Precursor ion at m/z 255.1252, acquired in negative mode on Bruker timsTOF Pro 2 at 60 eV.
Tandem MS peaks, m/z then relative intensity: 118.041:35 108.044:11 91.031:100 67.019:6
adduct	[M-H]-
formula	C14H16N4O
fragments	118.041 C6H4N3-, 108.044 C6H6NO-, 91.031 C5H3N2-
smiles	Cc1noc(C)c1C(C)CNc1cc(C#N)ccn1
